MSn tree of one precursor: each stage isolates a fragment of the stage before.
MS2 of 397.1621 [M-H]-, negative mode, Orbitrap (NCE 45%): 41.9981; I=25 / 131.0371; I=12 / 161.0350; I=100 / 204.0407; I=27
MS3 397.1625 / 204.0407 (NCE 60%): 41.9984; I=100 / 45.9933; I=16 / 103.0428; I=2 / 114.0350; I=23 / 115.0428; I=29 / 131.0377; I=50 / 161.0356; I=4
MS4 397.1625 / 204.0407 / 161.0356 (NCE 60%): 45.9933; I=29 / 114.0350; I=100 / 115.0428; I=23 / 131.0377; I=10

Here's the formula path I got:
C19H21N6O4-, minus C10H15N3O gives C9H6N3O3-, minus CHNO gives C8H5N2O2-
1. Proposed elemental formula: C19H22N6O4
2. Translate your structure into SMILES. Cc1[nH]ncc1CCCNC(=O)CCNC(=O)c1cc2cccc([N+](=O)[O-])c2[nH]1
